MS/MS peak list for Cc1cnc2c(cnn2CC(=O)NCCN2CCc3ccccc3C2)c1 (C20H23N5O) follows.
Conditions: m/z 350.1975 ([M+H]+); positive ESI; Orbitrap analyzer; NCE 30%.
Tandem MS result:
# major, above 30% of base peak
217.1086, 146.0710
# moderate, 5-30%
350.1979, 160.1118, 72.0440
